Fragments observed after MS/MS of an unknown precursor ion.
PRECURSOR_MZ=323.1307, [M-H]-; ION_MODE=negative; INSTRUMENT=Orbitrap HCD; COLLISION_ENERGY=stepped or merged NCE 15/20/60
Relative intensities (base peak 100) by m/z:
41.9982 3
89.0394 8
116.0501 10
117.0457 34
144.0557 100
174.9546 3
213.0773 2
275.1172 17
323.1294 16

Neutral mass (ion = [M-H]-): 323.1307 + 1.0073 = 324.1380 Da.
Got 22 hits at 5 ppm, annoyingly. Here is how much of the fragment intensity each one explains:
C21H16N4 +1.5 ppm, 67%
C18H17FN4O -2.0 ppm, 79%
C11H14F2N10 +2.7 ppm, 67%
C13H20N6O2S +3.5 ppm, 70%
C12H22ClF5N2 -3.7 ppm, 66%
Highest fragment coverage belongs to C18H17FN4O, which deviates by -2.0 ppm and has RDBE 12.
My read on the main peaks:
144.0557 C8H6N3-, loss of C10H10FNO
116.0501 C8H6N-, loss of C10H10FN3O
89.0394 C7H5-, loss of C11H11FN4O
Fragment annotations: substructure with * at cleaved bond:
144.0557 *n1cc(-c2ccccc2)nn1
89.0394 *c1cccc(C)c1*
Correct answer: Cc1cccc(C(=O)NCCn2cc(-c3ccccc3)nn2)c1F with formula C18H17FN4O
